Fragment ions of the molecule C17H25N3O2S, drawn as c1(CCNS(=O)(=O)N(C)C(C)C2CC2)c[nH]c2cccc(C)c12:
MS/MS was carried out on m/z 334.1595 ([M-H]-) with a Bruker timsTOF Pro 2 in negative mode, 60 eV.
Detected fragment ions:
abundant, >30%: 78.9737 [HNO2S-], 109.0080 [CH5N2O2S-]. less abundant, 5-30%: 77.9654 [NO2S-], 79.9812 [H2NO2S-], 177.0709. low abundance, <5%: 63.9629 [O2S-].
